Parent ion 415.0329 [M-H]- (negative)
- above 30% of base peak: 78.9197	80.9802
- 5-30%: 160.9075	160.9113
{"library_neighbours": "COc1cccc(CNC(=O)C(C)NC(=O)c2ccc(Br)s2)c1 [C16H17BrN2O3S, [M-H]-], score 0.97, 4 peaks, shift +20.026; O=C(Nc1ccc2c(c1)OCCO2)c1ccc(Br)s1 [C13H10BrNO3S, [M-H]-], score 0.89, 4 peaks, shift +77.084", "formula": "C16H21BrN2O4S", "diagnostic_ions": "78.9197 = bromide", "groups": "ester, amide, piperidine, thiophene, aryl bromide", "smiles": "CCOC(=O)C1CCN(C(=O)C(C)NC(=O)c2ccc(Br)s2)CC1", "name": "ethyl 1-{2-[(5-bromothiophen-2-yl)formamido]propanoyl}piperidine-4-carboxylate", "instrument": "Bruker timsTOF Pro 2", "collision_energy": "60 eV", "ccs": "185.7"}
